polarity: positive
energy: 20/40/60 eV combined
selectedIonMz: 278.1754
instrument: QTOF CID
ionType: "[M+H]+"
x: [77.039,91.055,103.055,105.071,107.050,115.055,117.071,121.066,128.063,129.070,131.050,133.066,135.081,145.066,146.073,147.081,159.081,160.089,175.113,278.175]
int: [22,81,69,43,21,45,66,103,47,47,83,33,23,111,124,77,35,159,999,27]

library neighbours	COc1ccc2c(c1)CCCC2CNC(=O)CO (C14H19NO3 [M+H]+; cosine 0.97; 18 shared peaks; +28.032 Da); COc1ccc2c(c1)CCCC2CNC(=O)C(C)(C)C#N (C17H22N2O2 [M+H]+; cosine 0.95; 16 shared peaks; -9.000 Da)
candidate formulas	C16H23NO3 (+1.2 ppm), C9H23N7OS (-1.3 ppm), C11H24ClN5O (+4.3 ppm), C9H20FN7O2 (+6.8 ppm), C14H20FN5 (-7.8 ppm); 8 CHNOPSFCl formulas within 10 ppm
formula	C16H23NO3
fragments	175.113 C12H15O+, 160.089 C11H12O+, 146.073 C10H10O+
smiles	c1cc2c(cc1OC)CCCC2CNC(=O)COCC
